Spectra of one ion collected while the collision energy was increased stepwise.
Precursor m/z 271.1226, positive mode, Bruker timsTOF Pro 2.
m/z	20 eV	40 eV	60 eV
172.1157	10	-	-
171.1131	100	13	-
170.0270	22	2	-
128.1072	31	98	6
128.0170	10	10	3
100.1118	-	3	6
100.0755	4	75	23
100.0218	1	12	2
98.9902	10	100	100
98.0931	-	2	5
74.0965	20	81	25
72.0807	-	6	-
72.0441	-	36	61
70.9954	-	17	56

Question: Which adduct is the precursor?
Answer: [M+H]+
Question: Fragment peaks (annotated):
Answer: 171.1131 C8H15N2O2+, 128.1072 C7H14NO+, 100.0755 C5H10NO+, 74.0965 C4H12N+, 72.0441 C3H6NO+
Question: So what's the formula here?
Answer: C11H18N4O2S
Question: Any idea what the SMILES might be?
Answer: CCN(CC)C(=O)CCNC(=O)c1snnc1C
